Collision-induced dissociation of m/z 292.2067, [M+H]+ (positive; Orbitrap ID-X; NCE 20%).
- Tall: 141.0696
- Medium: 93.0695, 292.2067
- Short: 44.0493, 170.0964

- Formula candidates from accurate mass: C18H26FNO (-1.4 ppm), C21H25N (+2.5 ppm), C11H23F2N7 (+3.9 ppm), C13H29N3O2S (+4.7 ppm)
- Candidate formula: C21H25N
- The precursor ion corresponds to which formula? C21H26N+
- Which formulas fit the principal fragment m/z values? 141.0696 C11H9+, 93.0695 C7H9+, 44.0493 C2H6N+
- Based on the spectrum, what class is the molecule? Benzenoids > Naphthalenes
- Write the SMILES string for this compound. CN(CC=CC#CC(C)(C)C)Cc1cccc2ccccc12
- Title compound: terbinafine
